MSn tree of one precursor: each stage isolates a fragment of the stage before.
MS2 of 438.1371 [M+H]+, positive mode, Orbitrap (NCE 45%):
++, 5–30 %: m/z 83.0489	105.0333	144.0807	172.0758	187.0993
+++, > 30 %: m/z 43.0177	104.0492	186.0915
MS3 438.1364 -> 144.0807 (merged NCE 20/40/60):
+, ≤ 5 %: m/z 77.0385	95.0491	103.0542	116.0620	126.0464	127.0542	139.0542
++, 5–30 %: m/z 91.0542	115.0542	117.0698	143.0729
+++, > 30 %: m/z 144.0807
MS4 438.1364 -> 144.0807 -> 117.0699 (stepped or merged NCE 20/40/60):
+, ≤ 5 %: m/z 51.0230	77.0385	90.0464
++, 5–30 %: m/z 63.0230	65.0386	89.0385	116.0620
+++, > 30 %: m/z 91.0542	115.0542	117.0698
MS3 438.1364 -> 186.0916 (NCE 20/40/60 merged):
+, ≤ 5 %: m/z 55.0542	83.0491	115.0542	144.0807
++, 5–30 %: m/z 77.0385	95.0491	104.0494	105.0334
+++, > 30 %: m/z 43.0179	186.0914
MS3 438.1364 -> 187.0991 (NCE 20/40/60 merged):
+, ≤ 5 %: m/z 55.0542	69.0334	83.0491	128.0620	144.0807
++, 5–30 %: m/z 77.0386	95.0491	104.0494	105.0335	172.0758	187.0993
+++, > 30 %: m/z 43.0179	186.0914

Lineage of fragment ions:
C24H24NO5S+ -(C14H14O5S)-> C10H10N+ -(CHN)-> C9H9+
C24H24NO5S+ -(C12H12O4S)-> C12H12NO+
C24H24NO5S+ -(C12H11O4S)-> C12H13NO+
{"formula": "C24H23NO5S", "class": "Organoheterocyclic compounds > Azoles > Oxazoles", "smiles": "COC(Cc1ccc(OCCc2nc(-c3ccccc3)oc2C)c2ccsc12)C(=O)O", "name": "Aleglitazar"}
